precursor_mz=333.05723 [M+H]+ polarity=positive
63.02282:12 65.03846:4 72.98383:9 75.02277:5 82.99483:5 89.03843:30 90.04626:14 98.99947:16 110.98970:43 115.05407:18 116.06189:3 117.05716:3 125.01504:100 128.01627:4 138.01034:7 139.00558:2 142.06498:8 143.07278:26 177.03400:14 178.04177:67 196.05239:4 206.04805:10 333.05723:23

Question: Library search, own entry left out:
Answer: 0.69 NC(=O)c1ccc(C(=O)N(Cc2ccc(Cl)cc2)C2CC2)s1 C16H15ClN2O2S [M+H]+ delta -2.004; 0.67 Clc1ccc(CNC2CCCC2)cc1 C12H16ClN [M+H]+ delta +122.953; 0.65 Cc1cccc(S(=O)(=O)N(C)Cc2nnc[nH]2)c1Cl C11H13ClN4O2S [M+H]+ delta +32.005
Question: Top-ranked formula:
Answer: C15H13ClN4OS
Question: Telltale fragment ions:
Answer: 125.01504 = chlorobenzyl
Question: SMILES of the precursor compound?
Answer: c1(C(=O)NCc2cn(Cc3ccccc3Cl)nn2)cccs1
Question: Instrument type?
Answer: Orbitrap ID-X, MSn scans merged into one pseudo-MS2
Question: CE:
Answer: stepped or merged NCE 20/30/40/60
